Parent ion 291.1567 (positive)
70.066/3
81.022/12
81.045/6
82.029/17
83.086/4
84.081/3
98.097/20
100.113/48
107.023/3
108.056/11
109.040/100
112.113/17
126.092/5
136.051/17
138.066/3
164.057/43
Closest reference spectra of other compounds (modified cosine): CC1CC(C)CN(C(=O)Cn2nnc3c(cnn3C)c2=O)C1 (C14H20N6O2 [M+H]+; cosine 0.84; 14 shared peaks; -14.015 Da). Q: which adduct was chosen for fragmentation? [M+H]+. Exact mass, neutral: 290.1491. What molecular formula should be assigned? C13H18N6O2. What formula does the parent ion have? C13H19N6O2+. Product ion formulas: 164.057 C6H6N5O+; 126.092 C7H12NO+; 112.113 C7H14N+; 100.113 C6H14N+; 98.097 C6H12N+; 83.086 C6H11+; 82.029 C4H4NO+; 70.066 C4H8N+. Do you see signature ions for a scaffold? 84.081 = tetrahydropyridinium (piperidine type). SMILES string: CC1CCCN(C(=O)Cn2nnc3c(cnn3C)c2=O)C1. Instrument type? Bruker timsTOF Pro 2. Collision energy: 40 eV. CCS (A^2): 165.8.
